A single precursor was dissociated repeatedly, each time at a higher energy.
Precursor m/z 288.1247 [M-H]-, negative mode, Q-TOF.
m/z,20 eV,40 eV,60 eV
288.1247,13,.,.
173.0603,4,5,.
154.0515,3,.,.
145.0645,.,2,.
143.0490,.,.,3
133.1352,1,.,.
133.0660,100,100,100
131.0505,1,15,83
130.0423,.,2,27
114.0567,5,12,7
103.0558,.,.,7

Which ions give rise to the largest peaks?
133.0660 C9H9O-; 131.0505 C9H7O-; 130.0423 C9H6O-; 114.0567 C5H8NO2-
Provide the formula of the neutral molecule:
C16H19NO4
Structure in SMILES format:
O=C(O)C1CCCN1C(=O)COc1ccc2c(c1)CCC2
